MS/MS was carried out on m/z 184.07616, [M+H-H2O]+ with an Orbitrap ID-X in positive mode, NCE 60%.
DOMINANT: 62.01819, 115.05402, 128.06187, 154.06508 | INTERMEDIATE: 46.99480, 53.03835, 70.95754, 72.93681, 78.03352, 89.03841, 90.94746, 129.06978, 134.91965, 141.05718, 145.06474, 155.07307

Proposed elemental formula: C12H11NO2. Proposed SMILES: c1ccccc1-c1c(C(=O)O)ccn1C.
